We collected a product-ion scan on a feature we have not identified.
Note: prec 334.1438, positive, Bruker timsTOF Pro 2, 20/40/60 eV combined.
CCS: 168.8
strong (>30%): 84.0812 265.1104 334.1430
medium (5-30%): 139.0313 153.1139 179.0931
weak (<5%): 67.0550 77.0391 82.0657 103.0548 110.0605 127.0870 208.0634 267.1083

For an [M+H]+ ion, the uncharged species has mass 334.1438 - 1.0073 = 333.1365 Da.
54 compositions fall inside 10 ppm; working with C16H20ClN5O (+2.7 ppm; RDBE 9).
Observed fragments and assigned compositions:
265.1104 C14H18ClN2O+, loss of C2H3N3
179.0931 C8H11N4O+, loss of C8H10ClN
153.1139 C7H13N4+, loss of C9H8ClNO
139.0313 C8H8Cl+, loss of C8H13N5O
127.0870 C6H11N2O+, loss of C10H10ClN3
84.0812 C5H10N+, loss of C11H11ClN4O; tetrahydropyridinium (piperidine type)
Product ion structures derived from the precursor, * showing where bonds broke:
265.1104 *C1CCCN(C(=O)NCc2cc(Cl)ccc2C)C1
179.0931 *C(=O)N1CCCC(n2cncn2)C1
153.1139 *N1CCCC(n2cncn2)C1
139.0313 *Cc1cc(Cl)ccc1C
The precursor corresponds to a C16H20ClN5O species with structure Cc1ccc(Cl)cc1CNC(=O)N1CCCC(n2cncn2)C1.
